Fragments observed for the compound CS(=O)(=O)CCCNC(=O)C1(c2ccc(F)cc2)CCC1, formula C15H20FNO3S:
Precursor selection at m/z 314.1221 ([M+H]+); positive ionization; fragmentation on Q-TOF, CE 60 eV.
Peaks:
+++ [>30%] at m/z 101.0390 [C8H5+],109.0454 [C7H6F+],121.0455 [C8H6F+].
++ [5-30%] at m/z 75.0234 [C6H3+],83.0297,129.0703 [C10H9+],133.0450 [C9H6F+],134.0530 [C9H7F+],149.0769 [C10H10F+].
+ [<5%] at m/z 95.0295 [C6H4F+],115.0546 [C9H7+],127.0546 [C10H7+],128.0620 [C10H8+],147.0607 [C10H8F+].
CCS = 167.7
